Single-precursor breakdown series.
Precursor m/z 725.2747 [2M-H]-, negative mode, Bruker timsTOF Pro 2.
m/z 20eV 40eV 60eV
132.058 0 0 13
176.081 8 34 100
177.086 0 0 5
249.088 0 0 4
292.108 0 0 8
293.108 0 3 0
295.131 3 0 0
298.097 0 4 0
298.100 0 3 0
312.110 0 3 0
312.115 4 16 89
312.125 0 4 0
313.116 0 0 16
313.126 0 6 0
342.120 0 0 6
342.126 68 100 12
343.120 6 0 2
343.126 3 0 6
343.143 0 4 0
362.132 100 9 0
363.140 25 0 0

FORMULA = C18H19F2N3O3
SMILES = CC1Cc2c(C(=O)NC3(c4c(F)cccc4F)COC3)n[nH]c2C(C)O1
